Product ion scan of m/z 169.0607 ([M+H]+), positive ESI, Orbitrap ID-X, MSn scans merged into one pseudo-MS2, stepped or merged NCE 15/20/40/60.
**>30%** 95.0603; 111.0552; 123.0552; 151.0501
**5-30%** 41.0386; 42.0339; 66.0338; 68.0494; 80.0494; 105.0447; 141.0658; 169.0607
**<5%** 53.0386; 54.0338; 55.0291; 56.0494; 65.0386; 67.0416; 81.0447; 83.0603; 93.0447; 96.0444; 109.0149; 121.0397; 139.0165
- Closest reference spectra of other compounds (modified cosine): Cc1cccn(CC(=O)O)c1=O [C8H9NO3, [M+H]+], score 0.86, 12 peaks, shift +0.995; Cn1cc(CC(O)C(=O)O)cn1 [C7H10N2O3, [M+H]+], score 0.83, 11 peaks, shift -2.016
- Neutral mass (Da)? 168.0535
- Which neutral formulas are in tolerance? C7H8N2O3 (-0.4 ppm), C5H10F2N2S (+0.9 ppm)
- Which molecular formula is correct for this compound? C7H8N2O3
- Key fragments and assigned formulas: 151.0501 C7H7N2O2+, 123.0552 C6H7N2O+, 111.0552 C5H7N2O+
- Annotation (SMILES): Cc1ccc(=O)n(CC(=O)O)n1
